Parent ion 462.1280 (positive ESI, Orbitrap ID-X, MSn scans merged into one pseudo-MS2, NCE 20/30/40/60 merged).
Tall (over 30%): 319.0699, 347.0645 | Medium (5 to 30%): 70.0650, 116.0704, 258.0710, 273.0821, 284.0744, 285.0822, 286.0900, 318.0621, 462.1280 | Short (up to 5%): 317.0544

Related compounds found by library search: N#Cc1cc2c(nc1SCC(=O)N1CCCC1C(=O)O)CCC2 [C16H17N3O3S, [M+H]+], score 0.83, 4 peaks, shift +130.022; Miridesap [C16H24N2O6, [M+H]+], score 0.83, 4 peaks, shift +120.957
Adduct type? [M+H]+
MolecularFormula: C25H20FN3O3S
m/z 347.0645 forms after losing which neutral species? C5H9NO2
Predicted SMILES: N1(C(=O)CSc2nc(-c3ccccc3)cc(-c3ccc(F)cc3)c2C#N)CCCC1C(=O)O
